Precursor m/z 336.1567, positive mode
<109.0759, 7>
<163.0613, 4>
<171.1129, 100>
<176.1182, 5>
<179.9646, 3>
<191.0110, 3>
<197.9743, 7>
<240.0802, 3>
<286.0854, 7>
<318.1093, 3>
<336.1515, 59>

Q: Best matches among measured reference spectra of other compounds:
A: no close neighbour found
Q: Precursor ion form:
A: [M+H]+
Q: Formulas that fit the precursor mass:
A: C19H20F3NO (-0.8 ppm), C15H26ClNO5 (-1.6 ppm), C11H22ClF4N5 (-1.7 ppm), C16H21N3O5 (+3.9 ppm); 21 CHNOPSFCl formulas within 5 ppm
Q: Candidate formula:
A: C16H21N3O5
Q: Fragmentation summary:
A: 171.1129 C8H15N2O2+; 109.0759 C6H9N2+
Q: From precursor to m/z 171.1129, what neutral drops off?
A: C8H7NO3
Q: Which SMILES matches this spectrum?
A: CC(C(=O)Nc1ccc2c(c1)OCO2)N1CCCC(O)(C(N)=O)C1
Q: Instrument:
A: Orbitrap ID-X
Q: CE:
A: NCE 20%
